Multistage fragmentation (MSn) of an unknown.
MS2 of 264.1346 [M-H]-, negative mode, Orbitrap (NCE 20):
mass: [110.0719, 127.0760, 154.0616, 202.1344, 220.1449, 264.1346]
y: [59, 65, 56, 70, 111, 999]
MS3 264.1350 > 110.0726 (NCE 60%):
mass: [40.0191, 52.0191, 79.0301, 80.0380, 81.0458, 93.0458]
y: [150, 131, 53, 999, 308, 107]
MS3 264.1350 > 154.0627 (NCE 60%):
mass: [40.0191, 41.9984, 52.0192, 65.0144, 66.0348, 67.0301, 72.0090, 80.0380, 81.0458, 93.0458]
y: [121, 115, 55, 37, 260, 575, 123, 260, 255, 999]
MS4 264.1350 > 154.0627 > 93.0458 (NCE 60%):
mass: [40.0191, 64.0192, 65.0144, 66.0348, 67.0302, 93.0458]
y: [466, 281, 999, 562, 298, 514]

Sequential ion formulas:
C13H18N3O3- -(C8H10O3)-> C5H8N3-
C13H18N3O3- -(C7H10O)-> C6H8N3O2- -(CH3NO2)-> C5H5N2-
FORMULA: C13H19N3O3
SMILES: C1C(C(=O)NC(Cc2cnc[nH]2)C(=O)O)CC1(C)C
